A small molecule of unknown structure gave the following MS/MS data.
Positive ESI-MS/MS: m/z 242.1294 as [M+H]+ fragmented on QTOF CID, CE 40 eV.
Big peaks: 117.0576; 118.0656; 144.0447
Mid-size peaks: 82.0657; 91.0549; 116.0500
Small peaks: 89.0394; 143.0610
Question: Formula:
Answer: C14H15N3O
Question: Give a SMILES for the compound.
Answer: CCC(CC#N)NC(=O)c1cc2ccccn2c1
